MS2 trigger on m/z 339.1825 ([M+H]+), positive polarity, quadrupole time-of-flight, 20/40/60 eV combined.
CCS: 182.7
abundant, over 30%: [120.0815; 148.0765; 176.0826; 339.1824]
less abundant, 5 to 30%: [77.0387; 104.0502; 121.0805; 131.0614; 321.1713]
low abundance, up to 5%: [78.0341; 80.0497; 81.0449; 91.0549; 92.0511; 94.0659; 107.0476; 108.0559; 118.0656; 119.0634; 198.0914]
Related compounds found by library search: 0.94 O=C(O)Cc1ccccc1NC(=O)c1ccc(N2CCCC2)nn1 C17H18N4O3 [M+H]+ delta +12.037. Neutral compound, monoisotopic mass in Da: 338.1743. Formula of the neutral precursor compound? C19H22N4O2. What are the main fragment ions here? 176.0826 C9H10N3O+; 148.0765 C9H10NO+; 120.0815 C8H10N+. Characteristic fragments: 91.0549 = benzyl/tropylium, 77.0387 = phenyl. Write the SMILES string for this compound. CC1CCN(C(=O)c2ccc(N3CCCC3)nn2)c2c(O)cccc21.
